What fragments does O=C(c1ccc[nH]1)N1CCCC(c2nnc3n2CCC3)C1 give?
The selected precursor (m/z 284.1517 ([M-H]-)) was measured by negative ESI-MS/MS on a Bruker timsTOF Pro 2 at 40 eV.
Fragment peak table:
mass 284.152, rel 2
mass 134.071, rel 4
mass 121.041, rel 4
mass 109.042, rel 100
mass 91.031, rel 9
mass 80.051, rel 9
mass 66.035, rel 4
Collision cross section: 168.3
